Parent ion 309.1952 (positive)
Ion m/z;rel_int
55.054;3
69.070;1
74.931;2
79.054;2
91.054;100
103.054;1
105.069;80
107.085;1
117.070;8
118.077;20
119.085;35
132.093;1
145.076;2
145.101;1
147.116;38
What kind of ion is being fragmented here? [M+H]+
Q: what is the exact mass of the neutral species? 308.1889
Formulas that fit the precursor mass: C15H24F4N2 (+1.2 ppm), C10H22F2N8O (-1.8 ppm), C13H21FN8 (+2.0 ppm), C20H24N2O (-3.0 ppm), C12H26ClFN6 (-4.0 ppm); 8 CHNOPSFCl formulas within 5 ppm
Formula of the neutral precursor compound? C20H24N2O
Contained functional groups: alcohol; benzene ring; imidazole
Deduced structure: CCC(C)c1ccc(Cn2c(C(C)O)nc3ccccc32)cc1
Instrument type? Orbitrap ID-X
CE: NCE 60%
